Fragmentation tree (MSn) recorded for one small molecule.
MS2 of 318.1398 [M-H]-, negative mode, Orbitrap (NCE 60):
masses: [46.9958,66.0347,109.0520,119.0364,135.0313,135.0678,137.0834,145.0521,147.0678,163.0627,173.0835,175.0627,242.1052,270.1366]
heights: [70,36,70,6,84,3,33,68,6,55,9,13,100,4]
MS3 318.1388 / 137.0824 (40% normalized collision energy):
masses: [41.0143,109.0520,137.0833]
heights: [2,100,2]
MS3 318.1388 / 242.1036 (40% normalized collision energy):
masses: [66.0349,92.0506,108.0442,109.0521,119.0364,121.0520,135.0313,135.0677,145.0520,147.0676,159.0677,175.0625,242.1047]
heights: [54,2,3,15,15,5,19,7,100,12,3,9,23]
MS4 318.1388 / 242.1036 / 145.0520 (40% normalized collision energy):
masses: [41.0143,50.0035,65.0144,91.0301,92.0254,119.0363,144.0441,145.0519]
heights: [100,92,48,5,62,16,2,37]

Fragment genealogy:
C15H20N5OS-, minus C9H11NOS gives C6H9N4-
C15H20N5OS-, minus C3H8S gives C12H12N5O-, minus C5H7NO gives C7H5N4-
Question: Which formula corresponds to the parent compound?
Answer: C15H21N5OS
Question: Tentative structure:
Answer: CSCCC(C(=O)Nc1n[nH]c(C2CCC2)n1)n1cccc1
